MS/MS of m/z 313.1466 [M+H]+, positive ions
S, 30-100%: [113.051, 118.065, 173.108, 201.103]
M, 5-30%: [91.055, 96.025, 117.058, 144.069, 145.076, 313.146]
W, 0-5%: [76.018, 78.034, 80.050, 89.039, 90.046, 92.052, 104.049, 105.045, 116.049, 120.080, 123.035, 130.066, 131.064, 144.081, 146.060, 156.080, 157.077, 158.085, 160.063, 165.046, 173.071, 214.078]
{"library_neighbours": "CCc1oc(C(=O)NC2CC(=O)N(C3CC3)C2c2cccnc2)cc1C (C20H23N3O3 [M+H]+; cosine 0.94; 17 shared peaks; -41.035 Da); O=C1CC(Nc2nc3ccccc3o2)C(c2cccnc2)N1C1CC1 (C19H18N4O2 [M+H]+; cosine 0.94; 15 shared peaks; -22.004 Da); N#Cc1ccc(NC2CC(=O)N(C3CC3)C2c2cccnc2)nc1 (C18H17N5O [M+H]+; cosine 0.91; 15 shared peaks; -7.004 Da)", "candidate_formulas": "C17H17FN4O (+2.2 ppm), C10H25N4O3PS (+2.6 ppm), C9H24N6O2S2 (-2.9 ppm), C16H22ClFN2O (-3.7 ppm); 35 CHNOPSFCl formulas within 10 ppm", "formula": "C17H17FN4O", "smiles": "O=C1CC(Nc2ncccc2F)C(c2cccnc2)N1C1CC1", "instrument": "Bruker timsTOF Pro 2", "collision_energy": "20/40/60 eV combined", "ccs": "176.6"}
